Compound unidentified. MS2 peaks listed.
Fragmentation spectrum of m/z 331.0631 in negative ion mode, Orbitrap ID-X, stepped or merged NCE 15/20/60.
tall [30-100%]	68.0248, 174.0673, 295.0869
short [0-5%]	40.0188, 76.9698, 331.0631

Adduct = [M+Cl]-
Neutral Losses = ClH (hydrogen chloride) to 295.0869
Formula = C12H16N4O3S
Groups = alcohol, sulfonamide, benzene ring
Smiles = CS(=O)(=O)NCCn1cc(C(O)c2ccccc2)nn1
